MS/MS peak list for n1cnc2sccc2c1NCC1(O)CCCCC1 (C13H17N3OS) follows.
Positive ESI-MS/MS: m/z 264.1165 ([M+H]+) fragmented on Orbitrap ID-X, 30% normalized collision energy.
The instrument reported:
m/z  Abund  annotation
95.0855  0.23  C7H11+
152.0276  0.42  C6H6N3S+
164.0277  0.06  C7H6N3S+
246.1061  1.00  C13H16N3S+
264.1166  0.07  C13H18N3OS+
